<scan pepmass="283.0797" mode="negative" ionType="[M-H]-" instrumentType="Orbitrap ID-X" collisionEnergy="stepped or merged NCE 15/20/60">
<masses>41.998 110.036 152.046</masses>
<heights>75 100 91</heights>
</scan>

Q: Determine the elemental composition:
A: C9H12N6O5
Q: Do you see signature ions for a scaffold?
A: 41.998 = cyanate
Q: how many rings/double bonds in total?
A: 7
Q: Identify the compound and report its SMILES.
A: [N-]=[N+]=NC1(CO)OC(n2ccc(N)nc2=O)C(O)C1O
Q: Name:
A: 4'-Azidocytidine
